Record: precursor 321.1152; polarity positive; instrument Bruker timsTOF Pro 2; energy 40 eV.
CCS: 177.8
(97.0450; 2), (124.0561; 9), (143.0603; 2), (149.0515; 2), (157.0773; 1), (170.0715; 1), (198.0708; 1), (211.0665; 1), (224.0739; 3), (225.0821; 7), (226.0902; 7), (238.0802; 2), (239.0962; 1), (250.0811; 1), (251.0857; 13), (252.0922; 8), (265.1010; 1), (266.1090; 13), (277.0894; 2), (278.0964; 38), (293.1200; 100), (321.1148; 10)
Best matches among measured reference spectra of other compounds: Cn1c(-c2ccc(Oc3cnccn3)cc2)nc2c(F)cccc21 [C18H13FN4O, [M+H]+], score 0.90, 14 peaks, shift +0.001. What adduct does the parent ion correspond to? [M+H]+. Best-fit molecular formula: C18H13FN4O. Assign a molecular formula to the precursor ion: C18H14FN4O+. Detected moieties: benzene ring, imidazole, aryl fluoride. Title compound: 5-fluoro-1-methyl-2-[4-(pyrazin-2-yloxy)phenyl]-1H-1,3-benzodiazole. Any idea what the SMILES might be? Cn1c(-c2ccc(Oc3cnccn3)cc2)nc2cc(F)ccc21.
